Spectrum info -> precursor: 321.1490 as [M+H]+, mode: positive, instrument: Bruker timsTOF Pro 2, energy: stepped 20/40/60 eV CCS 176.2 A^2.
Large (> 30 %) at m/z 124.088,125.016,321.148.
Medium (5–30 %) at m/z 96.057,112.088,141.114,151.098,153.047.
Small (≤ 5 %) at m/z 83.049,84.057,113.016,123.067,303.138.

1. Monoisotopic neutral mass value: 320.1404
2. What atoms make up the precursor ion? C16H22ClN4O+
3. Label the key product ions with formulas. 153.047 C9H10Cl+; 141.114 C6H13N4+; 125.016 C7H6Cl+; 124.088 C6H10N3+; 96.057 C4H6N3+
4. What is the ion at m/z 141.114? C6H13N4+
5. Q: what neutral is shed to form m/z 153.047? C7H12N4O
6. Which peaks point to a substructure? 125.016 = chlorobenzyl
7. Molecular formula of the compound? C16H21ClN4O
8. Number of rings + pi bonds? 8
9. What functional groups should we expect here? amide, benzene ring, aryl chloride
10. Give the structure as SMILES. CCn1cnnc1CCNC(=O)C(C)(C)c1cccc(Cl)c1
